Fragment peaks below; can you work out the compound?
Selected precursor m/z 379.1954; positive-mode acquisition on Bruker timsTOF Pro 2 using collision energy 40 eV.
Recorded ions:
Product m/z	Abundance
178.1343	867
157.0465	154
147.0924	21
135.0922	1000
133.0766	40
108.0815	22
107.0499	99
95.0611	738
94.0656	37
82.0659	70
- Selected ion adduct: [M+H]+
- Give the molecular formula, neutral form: C19H24F2N4O2
- Identify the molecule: N-{[4-(difluoromethoxy)phenyl]methyl}-2-{3-[(1-methyl-1H-pyrazol-4-yl)methyl]pyrrolidin-1-yl}acetamide
- Structure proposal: Cn1cc(CC2CCN(CC(=O)NCc3ccc(OC(F)F)cc3)C2)cn1
